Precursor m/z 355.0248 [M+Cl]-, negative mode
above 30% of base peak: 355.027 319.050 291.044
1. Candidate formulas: C11H11F3N4O2S (-0.3 ppm), C14H10F2N4OS (+3.3 ppm), C7H18FN4O3PS2 (+3.8 ppm), C15H19Cl2FS (-4.6 ppm); 41 CHNOPSFCl formulas within 5 ppm
2. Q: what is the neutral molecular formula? C11H11F3N4O2S
3. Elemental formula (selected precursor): C11H11ClF3N4O2S-
4. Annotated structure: NS(=O)(=O)CCc1cn(-c2ccccc2C(F)(F)F)nn1
5. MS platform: Orbitrap ID-X
6. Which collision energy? 15% (normalized)
